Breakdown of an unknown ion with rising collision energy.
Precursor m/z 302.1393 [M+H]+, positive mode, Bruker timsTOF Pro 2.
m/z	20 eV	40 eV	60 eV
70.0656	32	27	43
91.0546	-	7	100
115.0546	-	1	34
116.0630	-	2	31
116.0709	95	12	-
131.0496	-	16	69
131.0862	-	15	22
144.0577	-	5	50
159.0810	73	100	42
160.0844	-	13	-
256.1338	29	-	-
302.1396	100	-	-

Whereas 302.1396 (C17H20NO4+) is the most intense fragment under gentle conditions, 91.0546 (C7H7+) prevails under harsh ones.
FORMULA	C17H19NO4
SMILES	CCc1oc2ccccc2c1CC(=O)N1CCCC1C(=O)O
NAME	1-[2-(2-ethyl-1-benzofuran-3-yl)acetyl]pyrrolidine-2-carboxylic acid
